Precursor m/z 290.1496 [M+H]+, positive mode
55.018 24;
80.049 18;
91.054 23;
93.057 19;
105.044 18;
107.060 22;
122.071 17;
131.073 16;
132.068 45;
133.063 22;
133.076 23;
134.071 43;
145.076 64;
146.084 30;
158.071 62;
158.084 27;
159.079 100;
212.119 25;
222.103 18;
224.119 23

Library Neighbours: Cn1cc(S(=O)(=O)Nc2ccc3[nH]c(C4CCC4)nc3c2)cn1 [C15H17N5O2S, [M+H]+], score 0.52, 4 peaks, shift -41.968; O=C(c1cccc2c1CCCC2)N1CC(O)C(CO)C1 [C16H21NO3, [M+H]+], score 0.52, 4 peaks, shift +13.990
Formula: C15H19N3O3
Groups: methoxy; nitro; pyridine; pyrrolidine
Smiles: COC1C2CC3CN(c4ncc(C)cc4[N+](=O)[O-])C1C3C2
Instrument: Orbitrap ID-X
Collision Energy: NCE 60%
